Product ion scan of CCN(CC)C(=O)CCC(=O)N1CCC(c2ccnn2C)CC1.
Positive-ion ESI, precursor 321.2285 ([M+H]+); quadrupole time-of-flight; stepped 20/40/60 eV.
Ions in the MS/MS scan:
strong (>30%): 156.102 [C8H14NO2+] 248.140 [C13H18N3O2+]
medium (5-30%): 72.045 [C3H6NO+] 95.061 [C5H7N2+] 100.076 [C5H10NO+] 121.077 [C7H9N2+] 128.071 [C6H10NO2+] 128.107 [C7H14NO+] 149.108 [C9H13N2+] 164.083 [C8H10N3O+] 166.134 [C9H16N3+] 192.113 [C10H14N3O+] 220.145 [C12H18N3O+]
weak (<5%): 100.040 [C4H6NO2+] 109.076 [C6H9N2+] 202.134 [C12H16N3+]
CCS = 185.9
